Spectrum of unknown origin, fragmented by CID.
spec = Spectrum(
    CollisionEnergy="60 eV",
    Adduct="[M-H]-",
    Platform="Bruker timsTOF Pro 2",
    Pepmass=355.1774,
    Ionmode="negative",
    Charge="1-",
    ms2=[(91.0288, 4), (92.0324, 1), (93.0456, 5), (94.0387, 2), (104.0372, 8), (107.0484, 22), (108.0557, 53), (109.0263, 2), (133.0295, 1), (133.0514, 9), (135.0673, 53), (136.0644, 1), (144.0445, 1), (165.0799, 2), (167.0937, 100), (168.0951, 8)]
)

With [M-H]- as the ion type, we get M = 355.1774 + 1.0073 = 356.1847.
Formula: C19H24N4O3, -0.5 ppm, RDBE 10 (one of 50 candidates at 10 ppm).
Peak-by-peak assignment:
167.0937 C7H11N4O-, loss of C12H12O2
135.0673 C6H7N4-, loss of C13H16O3
133.0514 C6H5N4-, loss of C13H18O3
108.0557 C5H6N3-, loss of C14H17NO3
107.0484 C7H7O-, loss of C12H16N4O2
93.0456 C5H5N2-, loss of C14H18N2O3
91.0288 C5H3N2-, loss of C14H20N2O3
Cleavage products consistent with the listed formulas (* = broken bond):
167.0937 *N1CC(OC)C(c2c[nH]nn2)C1
135.0673 *C1CN(*)CC1c1c[nH]nn1
133.0514 *C1CN(*)CC1c1c[nH]nn1
Assigned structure CC=CCOc1cccc(CC(=O)N2CC(OC)C(c3c[nH]nn3)C2)c1; molecular formula C19H24N4O3.
